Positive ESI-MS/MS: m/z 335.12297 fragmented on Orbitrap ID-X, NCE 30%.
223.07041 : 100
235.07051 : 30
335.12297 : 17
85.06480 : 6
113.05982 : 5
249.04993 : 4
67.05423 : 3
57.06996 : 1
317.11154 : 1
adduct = [M+H]+
neutral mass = 334.1151
formula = C17H19FN2O2S
precursor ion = C17H20FN2O2S+
fragments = 249.04993 C12H10FN2OS+; 235.07051 C12H12FN2S+; 223.07041 C11H12FN2S+; 113.05982 C6H9O2+; 85.06480 C5H9O+
smiles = Cc1nc(NC(=O)C2CCCOC2)sc1Cc1ccc(F)cc1
